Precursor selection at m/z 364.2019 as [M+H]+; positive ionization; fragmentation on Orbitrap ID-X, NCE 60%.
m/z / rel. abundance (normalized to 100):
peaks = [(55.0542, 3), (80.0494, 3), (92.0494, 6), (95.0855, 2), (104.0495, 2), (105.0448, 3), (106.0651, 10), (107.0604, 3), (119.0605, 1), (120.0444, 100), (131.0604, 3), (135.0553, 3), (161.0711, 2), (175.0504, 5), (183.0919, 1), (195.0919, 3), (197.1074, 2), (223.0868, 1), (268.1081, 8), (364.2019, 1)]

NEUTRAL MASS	363.1947
PRECURSOR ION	C22H26N3O2+
FRAGMENTS	268.1081 C15H14N3O2+, 120.0444 C7H6NO+, 106.0651 C7H8N+
FORMULA	C22H25N3O2
RDBE	12
GROUPS	lactam, benzene ring, pyridine, piperazine
NAME	4-(CYCLOHEXYLMETHYL)-1-PHENYL-3-(PYRIDIN-3-YL)PIPERAZINE-2,5-DIONE
SMILES	O=C1C(c2cccnc2)N(CC2CCCCC2)C(=O)CN1c1ccccc1
